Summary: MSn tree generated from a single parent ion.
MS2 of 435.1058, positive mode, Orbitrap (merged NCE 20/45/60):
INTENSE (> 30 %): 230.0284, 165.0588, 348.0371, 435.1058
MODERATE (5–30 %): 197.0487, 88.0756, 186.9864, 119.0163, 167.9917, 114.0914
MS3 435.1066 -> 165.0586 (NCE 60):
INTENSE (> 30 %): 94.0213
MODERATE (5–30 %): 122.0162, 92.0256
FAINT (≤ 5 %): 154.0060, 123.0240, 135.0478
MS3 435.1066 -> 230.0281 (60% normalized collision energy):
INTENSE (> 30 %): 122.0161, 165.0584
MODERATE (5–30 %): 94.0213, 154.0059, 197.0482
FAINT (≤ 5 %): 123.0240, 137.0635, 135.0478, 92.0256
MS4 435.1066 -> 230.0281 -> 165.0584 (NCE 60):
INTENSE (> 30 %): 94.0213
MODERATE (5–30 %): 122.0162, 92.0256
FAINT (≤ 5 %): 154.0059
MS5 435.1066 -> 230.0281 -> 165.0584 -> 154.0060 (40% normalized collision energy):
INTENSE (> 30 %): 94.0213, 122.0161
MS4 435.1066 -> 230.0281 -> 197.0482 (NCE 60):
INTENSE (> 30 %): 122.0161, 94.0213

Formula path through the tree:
C17H24FN2O6S2+ -(C8H15NO3S)-> C9H9FNO3S+ -(HO2S)-> C9H8FNO+
C17H24FN2O6S2+ -(C8H15NO3S)-> C9H9FNO3S+ -(HS)-> C9H8FNO3+
adduct	[M+H]+
formula	C17H23FN2O6S2
smiles	O=C(NCCN1CCOCC1)c1cc(S(=O)(=O)C2CCS(=O)(=O)C2)ccc1F
